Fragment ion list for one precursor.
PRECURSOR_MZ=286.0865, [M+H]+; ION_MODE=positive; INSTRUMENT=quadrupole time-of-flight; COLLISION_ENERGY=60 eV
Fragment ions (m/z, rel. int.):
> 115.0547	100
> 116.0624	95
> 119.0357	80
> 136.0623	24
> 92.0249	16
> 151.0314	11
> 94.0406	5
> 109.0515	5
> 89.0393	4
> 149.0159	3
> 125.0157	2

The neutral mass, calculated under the [M+H]+ assumption, is 286.0865 - 1.0073 = 285.0792 Da.
Mass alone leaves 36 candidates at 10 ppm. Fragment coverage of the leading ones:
C12H11N7S -1.5 ppm, 100%
C13H17Cl2N3 -2.6 ppm, 100%
C14H12ClN5 +3.9 ppm, 100%
Explained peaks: C14H12ClN5 ties C12H11N7S. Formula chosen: C14H12ClN5 (+3.9 ppm, RDBE 11).
Fragment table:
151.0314 C9H8Cl+, loss of C5H5N5
149.0159 C9H6Cl+, loss of C5H7N5
136.0623 C5H6N5+, loss of C9H7Cl; protonated adenine
119.0357 C5H3N4+, loss of C9H10ClN
116.0624 C9H8+, loss of C5H5ClN5
115.0547 C9H7+, loss of C5H6ClN5
89.0393 C7H5+, loss of C7H8ClN5
Fragment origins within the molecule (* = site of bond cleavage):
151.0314 *C1CCc2c(Cl)cccc21
149.0159 *C1CCc2c(Cl)cccc21
136.0623 *Nc1ncnc2nc[nH]c12
119.0357 *c1ncnc2nc[nH]c12
The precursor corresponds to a C14H12ClN5 species with structure Clc1cccc2c1CCC2Nc1ncnc2nc[nH]c12.
